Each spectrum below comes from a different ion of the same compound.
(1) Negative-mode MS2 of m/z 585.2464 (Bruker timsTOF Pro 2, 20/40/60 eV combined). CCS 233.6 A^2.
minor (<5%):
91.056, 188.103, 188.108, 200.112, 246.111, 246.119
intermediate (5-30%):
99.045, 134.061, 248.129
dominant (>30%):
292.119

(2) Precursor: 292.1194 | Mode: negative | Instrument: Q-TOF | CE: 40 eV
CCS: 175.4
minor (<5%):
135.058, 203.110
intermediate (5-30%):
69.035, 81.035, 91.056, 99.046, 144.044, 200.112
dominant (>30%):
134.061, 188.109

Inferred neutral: 293.1268 from 585.2464 as [2M-H]-, 293.1267 from 292.1194 as [M-H]-
formula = C15H19NO5
fragments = from the [M-H]- precursor, 188.109 C12H14NO-; 134.061 C8H8NO-; 99.046 C5H7O2-; 81.035 C5H5O-; 69.035 C4H5O-
smiles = c1ccc(C(=O)O)c(C)c1C(=O)NCC1(CO)CCOC1
